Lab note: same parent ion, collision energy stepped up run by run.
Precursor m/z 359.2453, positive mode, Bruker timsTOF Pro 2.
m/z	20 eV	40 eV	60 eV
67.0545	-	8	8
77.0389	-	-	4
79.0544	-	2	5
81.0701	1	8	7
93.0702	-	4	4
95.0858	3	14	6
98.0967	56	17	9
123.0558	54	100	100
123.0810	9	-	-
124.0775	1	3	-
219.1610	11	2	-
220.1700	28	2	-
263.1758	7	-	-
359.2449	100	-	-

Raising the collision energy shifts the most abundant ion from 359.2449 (C20H31N4O2+) to 123.0558 (C6H7N2O+).
Precursor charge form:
[M+H]+
Annotated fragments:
220.1700 C14H22NO+, 219.1610 C12H19N4+, 123.0558 C6H7N2O+, 98.0967 C6H12N+, 95.0858 C7H11+
Which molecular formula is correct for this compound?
C20H30N4O2
Annotation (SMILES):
Cc1nn(C)cc1C(=O)NC1(C)CCCN(C(=O)C2(C3CCC3)CC2)C1
